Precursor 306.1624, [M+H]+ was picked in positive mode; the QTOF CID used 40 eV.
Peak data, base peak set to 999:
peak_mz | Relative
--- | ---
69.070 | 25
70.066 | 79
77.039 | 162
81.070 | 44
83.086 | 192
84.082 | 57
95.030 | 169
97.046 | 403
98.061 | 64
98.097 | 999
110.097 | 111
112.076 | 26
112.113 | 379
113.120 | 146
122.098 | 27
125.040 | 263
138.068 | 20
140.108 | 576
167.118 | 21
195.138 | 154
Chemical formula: C16H20FN3O2. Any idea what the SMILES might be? CC1CC(c2nc(COc3ccccc3F)no2)CCN1C.
